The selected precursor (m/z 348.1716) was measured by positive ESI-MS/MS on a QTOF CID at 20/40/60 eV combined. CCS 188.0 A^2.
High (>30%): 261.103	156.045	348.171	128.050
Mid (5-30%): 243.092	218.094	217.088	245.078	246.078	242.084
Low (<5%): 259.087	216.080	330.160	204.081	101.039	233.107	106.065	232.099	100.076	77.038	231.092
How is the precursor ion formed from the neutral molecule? [M+H]+. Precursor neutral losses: C4H9NO (morpholine) to 261.103. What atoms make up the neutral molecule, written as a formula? C21H21N3O2. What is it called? N-{3-[(morpholin-4-yl)methyl]phenyl}quinoline-8-carboxamide. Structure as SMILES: O=C(Nc1cccc(CN2CCOCC2)c1)c1cccc2cccnc12.
